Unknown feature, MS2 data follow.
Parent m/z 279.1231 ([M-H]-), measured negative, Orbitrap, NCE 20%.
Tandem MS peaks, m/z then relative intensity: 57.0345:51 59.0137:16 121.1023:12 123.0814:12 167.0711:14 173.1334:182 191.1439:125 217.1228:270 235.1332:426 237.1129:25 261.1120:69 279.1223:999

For [M-H]- the neutral molecule weighs 279.1231 + 1.0073 = 280.1304.
5 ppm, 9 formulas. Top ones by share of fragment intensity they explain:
C10H21ClN4O3 +0.6 ppm, 73%
C9H21N4O4P +1.2 ppm, 90%
C15H20O5 -2.5 ppm, 100%
C8H20N6O3S -4.9 ppm, 73%
Since C15H20O5 explains more fragment intensity than any rival, it was chosen (-2.5 ppm, RDBE 6).
Working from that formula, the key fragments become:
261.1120 C15H17O4-, loss of water (H2O)
235.1332 C14H19O3-, loss of carbon dioxide (CO2)
217.1228 C14H17O2-, loss of CH2O3
191.1439 C13H19O-, loss of C2O4
173.1334 C13H17-, loss of C2H2O5
57.0345 C3H5O-, loss of C12H14O4
Which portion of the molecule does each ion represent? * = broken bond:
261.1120 *C1(C)C2OC(=O)C(=C)C2CCC(C)C12CCC(=O)O2
57.0345 *CCC(*)=O
Candidate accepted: C=C1C(=O)OC2C1CCC(C)C1(CCC(=O)O1)C2(C)O, C15H20O5.
Q: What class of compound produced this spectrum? Terpene lactones
